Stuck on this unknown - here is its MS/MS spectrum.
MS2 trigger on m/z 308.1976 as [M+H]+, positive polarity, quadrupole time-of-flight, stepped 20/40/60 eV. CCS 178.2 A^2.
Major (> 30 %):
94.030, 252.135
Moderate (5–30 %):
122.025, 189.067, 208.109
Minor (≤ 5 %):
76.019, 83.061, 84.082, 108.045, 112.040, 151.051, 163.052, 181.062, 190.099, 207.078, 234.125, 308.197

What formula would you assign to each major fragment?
252.135 C12H18N3O3+; 208.109 C10H14N3O2+; 189.067 C10H9N2O2+; 122.025 C6H4NO2+; 94.030 C5H4NO+
Neutral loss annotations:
C4H8 (butene) to 252.135
Give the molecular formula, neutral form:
C16H25N3O3
Rings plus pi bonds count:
6
What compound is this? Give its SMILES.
CN(C)C1CN(C(=O)c2ccc(OC(C)(C)C)cn2)CC1O
